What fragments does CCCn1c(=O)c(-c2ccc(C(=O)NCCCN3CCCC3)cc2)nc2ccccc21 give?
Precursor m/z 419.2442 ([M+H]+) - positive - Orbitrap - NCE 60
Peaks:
(84.0803,25) [C5H10N+], (112.1116,20) [C7H14N+],
(122.0230,29), (220.0630,88) [C14H8N2O+],
(221.0705,34) [C14H9N2O+], (249.0658,31) [C15H9N2O2+],
(263.1177,72) [C17H15N2O+], (291.1130,1000) [C18H15N2O2+],
(348.1707,83) [C21H22N3O2+]
